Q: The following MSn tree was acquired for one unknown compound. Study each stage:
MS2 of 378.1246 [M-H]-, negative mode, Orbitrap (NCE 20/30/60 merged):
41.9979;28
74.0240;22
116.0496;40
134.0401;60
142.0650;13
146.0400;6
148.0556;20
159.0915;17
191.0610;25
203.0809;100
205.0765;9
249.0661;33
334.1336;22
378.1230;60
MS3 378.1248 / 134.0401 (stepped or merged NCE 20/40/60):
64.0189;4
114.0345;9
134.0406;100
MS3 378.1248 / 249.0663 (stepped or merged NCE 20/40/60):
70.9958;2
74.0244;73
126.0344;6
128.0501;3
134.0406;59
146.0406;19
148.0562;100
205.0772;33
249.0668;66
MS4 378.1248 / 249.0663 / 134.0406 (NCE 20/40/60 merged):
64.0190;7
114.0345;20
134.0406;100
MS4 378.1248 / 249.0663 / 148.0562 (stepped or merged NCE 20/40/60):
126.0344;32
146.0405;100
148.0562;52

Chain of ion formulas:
C21H17FN3O3-, minus C13H12N2O3 gives C8H5FN-
1. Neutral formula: C21H18FN3O3
2. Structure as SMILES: O=C(Cn1ccc2ccc(F)cc21)NC(Cc1c[nH]c2ccccc12)C(=O)O
